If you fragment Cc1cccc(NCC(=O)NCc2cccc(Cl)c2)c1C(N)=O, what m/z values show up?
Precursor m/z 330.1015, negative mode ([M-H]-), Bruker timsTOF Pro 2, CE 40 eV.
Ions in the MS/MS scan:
large: m/z 116.0508 131.0617 145.0777 146.0618
medium: m/z 91.0552 118.0665 143.0615 159.0558
small: m/z 312.0897
